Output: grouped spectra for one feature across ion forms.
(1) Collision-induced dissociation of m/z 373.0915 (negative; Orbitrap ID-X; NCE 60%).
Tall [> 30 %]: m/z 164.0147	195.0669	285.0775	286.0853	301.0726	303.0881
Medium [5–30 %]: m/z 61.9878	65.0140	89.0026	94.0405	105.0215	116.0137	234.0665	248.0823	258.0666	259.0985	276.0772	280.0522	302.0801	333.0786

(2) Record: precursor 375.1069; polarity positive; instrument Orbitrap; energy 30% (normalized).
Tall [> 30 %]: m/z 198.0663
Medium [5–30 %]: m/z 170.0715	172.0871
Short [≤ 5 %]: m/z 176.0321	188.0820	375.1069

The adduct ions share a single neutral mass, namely 374.0988 from 373.0915 as [M-H]-, 374.0996 from 375.1069 as [M+H]+.
Based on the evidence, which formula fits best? C18H13F3N4O2. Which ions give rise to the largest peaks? from the [M+H]+ precursor, 198.0663 C11H8N3O+, 172.0871 C10H10N3+, 170.0715 C10H8N3+. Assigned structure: O=C(Nc1ccc(OC(F)F)cc1F)c1cccc(Nc2ncccn2)c1.
